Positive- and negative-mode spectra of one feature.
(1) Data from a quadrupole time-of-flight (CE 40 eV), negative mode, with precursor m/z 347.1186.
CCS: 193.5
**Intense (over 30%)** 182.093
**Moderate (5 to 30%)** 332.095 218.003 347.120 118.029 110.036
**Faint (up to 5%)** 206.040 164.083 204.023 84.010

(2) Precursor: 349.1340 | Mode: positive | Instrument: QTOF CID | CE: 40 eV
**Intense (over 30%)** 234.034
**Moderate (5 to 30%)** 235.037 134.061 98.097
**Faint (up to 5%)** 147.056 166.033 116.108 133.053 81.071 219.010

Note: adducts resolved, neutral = 348.1259 from 347.1186 as [M-H]-; 348.1267 from 349.1340 as [M+H]+.
Formula: C16H20N4O3S
Fragments: from the [M+H]+ precursor, 234.034 C10H8N3O2S+, 116.108 C6H14NO+, 98.097 C6H12N+
Smiles: COc1ccc(-c2nnc(NC(=O)N3CC(O)C(C)(C)C3)s2)cc1
